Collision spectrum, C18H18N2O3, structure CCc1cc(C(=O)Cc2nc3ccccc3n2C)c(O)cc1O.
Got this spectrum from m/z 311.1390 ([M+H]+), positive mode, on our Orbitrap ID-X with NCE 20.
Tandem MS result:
mz,intensity
311.1387,100
173.0709,24
165.0549,2
147.0915,12
